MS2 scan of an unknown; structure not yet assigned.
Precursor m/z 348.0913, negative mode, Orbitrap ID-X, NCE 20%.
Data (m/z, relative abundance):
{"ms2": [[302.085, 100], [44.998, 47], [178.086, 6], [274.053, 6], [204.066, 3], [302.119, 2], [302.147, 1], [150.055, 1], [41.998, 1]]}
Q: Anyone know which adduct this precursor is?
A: [M+HCOO]-
Q: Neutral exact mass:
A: 303.0929
Q: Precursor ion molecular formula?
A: C17H18NO5S-
Q: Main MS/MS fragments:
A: 302.085 C16H16NO3S-, 274.053 C14H12NO3S-
Q: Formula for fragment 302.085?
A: C16H16NO3S-
Q: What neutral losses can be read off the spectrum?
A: CH2O2 (formic acid from the adduct) to 302.085; C3H6O2 (C3H6O2 (methyl acetate or propionic acid)) to 274.053
Q: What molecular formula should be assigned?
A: C16H17NO3S
Q: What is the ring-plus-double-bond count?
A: 9
Q: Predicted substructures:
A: amide, alcohol, benzene ring, thiophene
Q: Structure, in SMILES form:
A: O=C(Cc1cccs1)NCC1(O)CCOc2ccccc21
